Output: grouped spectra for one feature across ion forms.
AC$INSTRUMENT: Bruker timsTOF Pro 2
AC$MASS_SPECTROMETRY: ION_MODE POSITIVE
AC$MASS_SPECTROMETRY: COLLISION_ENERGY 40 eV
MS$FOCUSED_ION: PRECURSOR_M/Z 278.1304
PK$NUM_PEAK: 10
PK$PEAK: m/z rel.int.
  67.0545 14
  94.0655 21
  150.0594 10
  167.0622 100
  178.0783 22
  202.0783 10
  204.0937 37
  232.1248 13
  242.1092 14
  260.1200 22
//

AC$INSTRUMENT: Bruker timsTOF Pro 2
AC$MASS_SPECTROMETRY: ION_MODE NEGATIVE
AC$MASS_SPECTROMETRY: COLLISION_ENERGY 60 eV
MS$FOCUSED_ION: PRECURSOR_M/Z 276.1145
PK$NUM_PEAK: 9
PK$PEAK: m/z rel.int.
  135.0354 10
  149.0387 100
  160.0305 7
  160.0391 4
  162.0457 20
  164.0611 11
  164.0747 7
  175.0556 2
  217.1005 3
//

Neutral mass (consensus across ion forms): 277.1231 from 278.1304 as [M+H]+, 277.1218 from 276.1145 as [M-H]-
Formula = C14H16FN3O2
Fragments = from the [M+H]+ precursor, 260.1200 C14H15FN3O+, 242.1092 C14H13FN3+, 204.0937 C11H11FN3+, 178.0783 C9H9FN3+, 94.0655 C6H8N+
Name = 1-(4-fluoro-1-methyl-1H-1,3-benzodiazol-2-yl)piperidine-3-carboxylic acid
Smiles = n1c(N2CCCC(C(=O)O)C2)n(C)c2cccc(F)c12
